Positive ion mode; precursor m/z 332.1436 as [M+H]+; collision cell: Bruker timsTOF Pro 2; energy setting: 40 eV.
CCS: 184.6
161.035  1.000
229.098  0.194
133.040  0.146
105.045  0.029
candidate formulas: C25H17N (+0.7 ppm), C17H21N3O2S (+2.6 ppm), C14H19F2N3O4 (+5.9 ppm), C10H22FN3O8 (-8.4 ppm); 55 CHNOPSFCl formulas within 10 ppm
formula: C17H21N3O2S
fragments: 229.098 C13H13N2O2+, 161.035 C8H5N2O2+, 133.040 C7H5N2O+
smiles: O=C(c1ccc2c(c1)[nH]c(=O)n2C1CCCC1)N1CCSCC1
